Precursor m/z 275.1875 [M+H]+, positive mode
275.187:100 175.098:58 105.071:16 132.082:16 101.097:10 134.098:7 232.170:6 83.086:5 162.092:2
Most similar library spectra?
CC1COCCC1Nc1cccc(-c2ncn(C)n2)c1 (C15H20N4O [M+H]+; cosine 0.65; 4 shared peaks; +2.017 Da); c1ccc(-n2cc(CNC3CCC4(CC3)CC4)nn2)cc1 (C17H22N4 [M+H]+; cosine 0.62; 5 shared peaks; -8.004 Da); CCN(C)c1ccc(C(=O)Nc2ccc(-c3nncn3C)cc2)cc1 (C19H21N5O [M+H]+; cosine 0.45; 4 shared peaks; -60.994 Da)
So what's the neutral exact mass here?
274.1794
What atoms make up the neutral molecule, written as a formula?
C15H22N4O
Major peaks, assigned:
175.098 C9H11N4+, 105.071 C8H9+, 101.097 C6H13O+, 83.086 C6H11+
Identify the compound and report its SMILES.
Cc1ccc(Cc2nnn(CC(O)C(C)(C)C)n2)cc1
Which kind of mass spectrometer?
Bruker timsTOF Pro 2
CE:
20 eV
